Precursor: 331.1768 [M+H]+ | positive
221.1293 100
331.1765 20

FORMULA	C17H22N4O3
FRAGMENTS	221.1293 C12H17N2O2+
SMILES	COc1ccnc(CN2CCOC(C)C2c2nc(C3CC3)no2)c1
NAME	(2R,3S)-3-(3-cyclopropyl-1,2,4-oxadiazol-5-yl)-4-[(4-methoxypyridin-2-yl)methyl]-2-methylmorpholine
INSTRUMENT	Bruker timsTOF Pro 2
COLLISION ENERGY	20 eV
CCS	176.1
